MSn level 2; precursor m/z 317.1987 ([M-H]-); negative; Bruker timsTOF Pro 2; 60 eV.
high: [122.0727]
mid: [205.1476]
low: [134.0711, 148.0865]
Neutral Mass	318.2056
Formula	C17H26N4O2
Smiles	Cc1cc(N2CCC(NC(=O)C(C)(O)C3CC3)CC2)nc(C)n1
